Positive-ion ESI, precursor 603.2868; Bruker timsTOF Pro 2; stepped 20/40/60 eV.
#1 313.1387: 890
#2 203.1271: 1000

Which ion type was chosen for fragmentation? [2M+Na]+. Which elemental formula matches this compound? C13H18N6O2. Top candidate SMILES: CCN1CCN(C(=O)Nc2ccon2)CC1c1ncc[nH]1.
